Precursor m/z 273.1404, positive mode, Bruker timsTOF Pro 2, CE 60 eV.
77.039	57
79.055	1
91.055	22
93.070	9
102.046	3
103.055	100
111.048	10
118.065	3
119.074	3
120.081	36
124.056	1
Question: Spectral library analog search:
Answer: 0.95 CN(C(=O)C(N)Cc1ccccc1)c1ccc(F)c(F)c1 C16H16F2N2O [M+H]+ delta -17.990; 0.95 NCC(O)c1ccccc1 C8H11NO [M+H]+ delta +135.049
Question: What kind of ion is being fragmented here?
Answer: [M+H]+
Question: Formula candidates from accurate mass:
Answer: C16H17FN2O (+2.3 ppm), C14H22FO2P (-3.8 ppm), C16H20N2S (-5.9 ppm), C11H20N4O2S (+8.9 ppm); 18 CHNOPSFCl formulas within 10 ppm
Question: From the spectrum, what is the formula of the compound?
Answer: C16H17FN2O
Question: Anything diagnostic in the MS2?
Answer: 120.081 = phenylalanine immonium; 91.055 = benzyl/tropylium; 77.039 = phenyl
Question: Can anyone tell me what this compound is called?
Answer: 2-amino-N-(4-fluorophenyl)-N-methyl-3-phenylpropanamide
Question: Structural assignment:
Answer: CN(C(=O)C(N)Cc1ccccc1)c1ccc(F)cc1
